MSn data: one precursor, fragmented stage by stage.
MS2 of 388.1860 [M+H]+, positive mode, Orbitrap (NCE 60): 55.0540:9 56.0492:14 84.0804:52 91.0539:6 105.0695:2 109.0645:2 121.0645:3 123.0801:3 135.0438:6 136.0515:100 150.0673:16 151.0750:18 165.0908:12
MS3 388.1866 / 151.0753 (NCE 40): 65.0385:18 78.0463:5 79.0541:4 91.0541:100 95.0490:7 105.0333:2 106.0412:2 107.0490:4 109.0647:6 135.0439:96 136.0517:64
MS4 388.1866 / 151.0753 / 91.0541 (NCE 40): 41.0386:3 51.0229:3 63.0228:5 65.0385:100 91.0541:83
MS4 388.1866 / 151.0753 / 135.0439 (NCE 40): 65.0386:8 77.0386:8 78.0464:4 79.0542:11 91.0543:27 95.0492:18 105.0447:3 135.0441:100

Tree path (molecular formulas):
C20H26N3O5+, minus C11H15N3O3 gives C9H11O2+, minus C2H4O2 gives C7H7+
C20H26N3O5+, minus C11H15N3O3 gives C9H11O2+, minus CH4 gives C8H7O2+
- MolecularFormula: C20H25N3O5
- Structural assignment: COc1cccc(CCC(=O)N2CCC(n3cc(C(=O)O)cn3)CC2)c1OC
